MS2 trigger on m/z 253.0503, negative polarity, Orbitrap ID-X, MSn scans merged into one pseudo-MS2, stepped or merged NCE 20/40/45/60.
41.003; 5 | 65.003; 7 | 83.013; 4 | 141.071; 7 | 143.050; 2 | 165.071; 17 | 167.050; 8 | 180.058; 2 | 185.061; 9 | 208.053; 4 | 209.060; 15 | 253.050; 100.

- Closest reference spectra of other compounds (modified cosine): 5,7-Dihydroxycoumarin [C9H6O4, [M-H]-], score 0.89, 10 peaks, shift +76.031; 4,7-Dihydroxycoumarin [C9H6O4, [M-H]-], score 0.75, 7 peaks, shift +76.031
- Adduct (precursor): [M-H]-
- Formula: C15H10O4
- What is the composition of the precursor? C15H9O4-
- Peak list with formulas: 209.060 C14H9O2-, 208.053 C14H8O2-
- Class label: Neoflavones
- Biosynthetic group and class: Shikimates and Phenylpropanoids; Flavonoids
- Report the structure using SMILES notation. Oc1cc(O)c2c(-c3ccccc3)cc(=O)oc2c1
- Assigned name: Serratin
